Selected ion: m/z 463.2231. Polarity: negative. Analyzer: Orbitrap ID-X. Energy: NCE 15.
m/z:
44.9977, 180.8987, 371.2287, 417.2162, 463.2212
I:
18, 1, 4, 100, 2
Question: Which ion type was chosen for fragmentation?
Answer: [M+HCOO]-
Question: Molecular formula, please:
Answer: C18H34N4O5S
Question: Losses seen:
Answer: CH2O2 (formic acid from the adduct) to 417.2162
Question: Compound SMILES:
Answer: NCCOCCOCCOCCNC(=O)CCCCC1SCC2NC(=O)NC21
Question: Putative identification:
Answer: Biotin-PEG3-Amine
